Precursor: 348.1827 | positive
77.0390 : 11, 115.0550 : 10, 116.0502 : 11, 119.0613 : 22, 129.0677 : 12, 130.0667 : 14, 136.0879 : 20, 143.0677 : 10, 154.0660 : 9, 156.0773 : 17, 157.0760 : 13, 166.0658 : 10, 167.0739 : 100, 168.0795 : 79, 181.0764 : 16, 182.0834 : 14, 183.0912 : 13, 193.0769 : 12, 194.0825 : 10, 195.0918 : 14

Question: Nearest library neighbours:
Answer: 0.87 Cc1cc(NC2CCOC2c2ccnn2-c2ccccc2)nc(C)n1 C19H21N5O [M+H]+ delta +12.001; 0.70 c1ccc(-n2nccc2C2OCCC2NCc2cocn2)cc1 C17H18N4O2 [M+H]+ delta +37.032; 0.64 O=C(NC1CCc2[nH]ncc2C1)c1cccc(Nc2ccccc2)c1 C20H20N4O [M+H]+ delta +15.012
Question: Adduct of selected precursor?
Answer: [M+H]+
Question: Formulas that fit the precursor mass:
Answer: C14H26ClF4N3 (+0.8 ppm), C9H26FN7O4S (+0.9 ppm), C20H21N5O (+2.3 ppm), C17H31ClNO2P (-7.7 ppm), C13H28ClF2N3O3 (-9.5 ppm); 39 CHNOPSFCl formulas within 10 ppm
Question: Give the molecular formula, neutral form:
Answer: C20H21N5O
Question: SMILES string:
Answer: O1CCC(Nc2ccnc(C3CC3)n2)C1c1ccnn1-c1ccccc1
Question: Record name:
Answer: rac-2-cyclopropyl-N-[(2R,3R)-2-(1-phenyl-1H-pyrazol-5-yl)oxolan-3-yl]pyrimidin-4-amine
Question: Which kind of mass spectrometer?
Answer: Bruker timsTOF Pro 2
Question: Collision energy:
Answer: 60 eV
Question: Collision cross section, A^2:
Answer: 182.2
